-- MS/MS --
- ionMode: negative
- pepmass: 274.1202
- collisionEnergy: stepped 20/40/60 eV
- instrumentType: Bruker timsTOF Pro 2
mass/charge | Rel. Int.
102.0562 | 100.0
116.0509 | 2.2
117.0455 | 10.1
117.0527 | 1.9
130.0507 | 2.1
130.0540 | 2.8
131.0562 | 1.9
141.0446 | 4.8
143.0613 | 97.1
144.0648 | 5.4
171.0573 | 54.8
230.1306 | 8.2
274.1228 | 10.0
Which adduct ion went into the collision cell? [M-H]-. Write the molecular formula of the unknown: C14H17N3O3. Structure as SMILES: CC(C(=O)O)N(C)C(=O)CCc1nc2ccccc2[nH]1.
